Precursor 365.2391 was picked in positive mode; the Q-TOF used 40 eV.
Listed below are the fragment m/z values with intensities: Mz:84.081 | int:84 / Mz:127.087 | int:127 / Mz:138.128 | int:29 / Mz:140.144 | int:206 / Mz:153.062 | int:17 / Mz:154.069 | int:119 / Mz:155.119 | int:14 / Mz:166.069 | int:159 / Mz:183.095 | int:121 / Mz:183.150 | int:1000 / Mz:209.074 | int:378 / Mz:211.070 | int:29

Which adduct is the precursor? [M+H]+
Candidate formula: C19H32N4OS
Ring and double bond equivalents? 6
Which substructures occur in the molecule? tertiary amine; urea; piperidine; thiazole
Propose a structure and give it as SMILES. C(=O)(NCCc1nc2c(s1)CCCC2)NC1CCN(CC(C)C)CC1
